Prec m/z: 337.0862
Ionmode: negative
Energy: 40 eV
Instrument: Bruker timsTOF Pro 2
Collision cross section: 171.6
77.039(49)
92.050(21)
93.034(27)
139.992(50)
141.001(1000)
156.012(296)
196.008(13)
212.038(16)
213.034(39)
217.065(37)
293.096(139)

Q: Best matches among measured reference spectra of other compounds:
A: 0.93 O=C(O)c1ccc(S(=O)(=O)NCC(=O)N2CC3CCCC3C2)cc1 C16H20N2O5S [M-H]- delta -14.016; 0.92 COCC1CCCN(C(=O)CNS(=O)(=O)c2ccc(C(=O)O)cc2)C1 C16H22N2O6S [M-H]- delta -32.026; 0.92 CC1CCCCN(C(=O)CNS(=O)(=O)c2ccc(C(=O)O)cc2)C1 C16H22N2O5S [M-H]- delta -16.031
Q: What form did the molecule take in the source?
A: [M-H]-
Q: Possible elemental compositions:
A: C15H18N2O5S (-0.5 ppm), C16H19FN2OS2 (+3.5 ppm), C10H13F3N6O4 (-4.6 ppm), C11H9F3N10 (-8.6 ppm); 96 CHNOPSFCl formulas within 10 ppm
Q: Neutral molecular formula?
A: C15H18N2O5S
Q: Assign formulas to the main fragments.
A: 293.096 C14H17N2O3S-; 217.065 C8H13N2O3S-; 213.034 C8H9N2O3S-; 156.012 C6H6NO2S-; 141.001 C6H5O2S-; 139.992 C6H4O2S-; 77.039 C6H5-
Q: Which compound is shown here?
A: 4-[(2-{3-azabicyclo[4.1.0]heptan-3-yl}-2-oxoethyl)sulfamoyl]benzoic acid
Q: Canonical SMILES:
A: O=C(O)c1ccc(S(=O)(=O)NCC(=O)N2CCC3CC3C2)cc1
